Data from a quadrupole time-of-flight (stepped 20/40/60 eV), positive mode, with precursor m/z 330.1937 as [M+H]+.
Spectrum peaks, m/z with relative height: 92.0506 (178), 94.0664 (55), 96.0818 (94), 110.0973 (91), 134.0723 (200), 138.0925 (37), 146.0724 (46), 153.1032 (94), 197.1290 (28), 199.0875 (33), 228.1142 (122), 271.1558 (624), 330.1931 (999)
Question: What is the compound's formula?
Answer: C17H23N5O2
Question: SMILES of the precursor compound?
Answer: CNC(=O)CN1CCC(Cc2nc(-c3cccc(C)n3)no2)CC1
